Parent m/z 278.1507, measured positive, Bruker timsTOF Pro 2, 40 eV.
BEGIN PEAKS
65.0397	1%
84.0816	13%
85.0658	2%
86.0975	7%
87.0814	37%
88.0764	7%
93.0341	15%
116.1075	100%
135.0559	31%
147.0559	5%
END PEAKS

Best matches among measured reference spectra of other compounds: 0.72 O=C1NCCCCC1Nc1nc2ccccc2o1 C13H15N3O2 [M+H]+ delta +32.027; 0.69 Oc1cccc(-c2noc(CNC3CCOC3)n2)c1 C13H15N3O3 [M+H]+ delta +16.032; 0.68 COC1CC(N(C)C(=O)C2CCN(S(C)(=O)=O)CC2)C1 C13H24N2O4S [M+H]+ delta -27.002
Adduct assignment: [M+H]+
Candidate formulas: C11H20FN3O4 (-1.3 ppm), C14H19N3O3 (+2.8 ppm), C14H19F4N (-7.0 ppm), C14H22ClF2N (+9.2 ppm); 12 CHNOPSFCl formulas within 10 ppm
Deduce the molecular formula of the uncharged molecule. C14H19N3O3
Present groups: phenol; methoxy; secondary amine; benzene ring
Suggested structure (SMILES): CCC(COC)NCc1nc(-c2cccc(O)c2)no1
